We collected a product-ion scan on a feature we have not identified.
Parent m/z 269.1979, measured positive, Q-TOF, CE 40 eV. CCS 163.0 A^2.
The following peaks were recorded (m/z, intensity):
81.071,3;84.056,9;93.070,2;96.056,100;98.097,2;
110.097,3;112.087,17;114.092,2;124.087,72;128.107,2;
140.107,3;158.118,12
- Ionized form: [M+H]+
- Composition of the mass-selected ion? C13H25N4O2+
- What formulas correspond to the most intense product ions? 158.118 C8H16NO2+; 124.087 C6H10N3+; 112.087 C5H10N3+; 96.056 C4H6N3+; 84.056 C3H6N3+
- The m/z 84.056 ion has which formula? C3H6N3+
- Which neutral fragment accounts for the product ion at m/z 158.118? C5H9N3
- Empirical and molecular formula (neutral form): C13H24N4O2
- Rings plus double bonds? 4
- What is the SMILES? CCn1nnc(C)c1CN1CCCCC1(CO)CO
